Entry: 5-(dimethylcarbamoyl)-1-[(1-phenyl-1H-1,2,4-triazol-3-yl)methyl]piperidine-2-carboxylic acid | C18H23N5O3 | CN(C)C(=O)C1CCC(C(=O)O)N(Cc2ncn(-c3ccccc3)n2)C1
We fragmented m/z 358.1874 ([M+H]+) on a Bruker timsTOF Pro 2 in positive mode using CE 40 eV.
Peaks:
ProductMz,Intensity
72.045,0.022
100.076,0.043
103.055,0.210
131.061,0.087
158.072,1.000
160.087,0.029
213.114,0.367
239.129,0.111
267.124,0.504
285.135,0.084
312.182,0.456
Ion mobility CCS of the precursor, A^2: 188.0
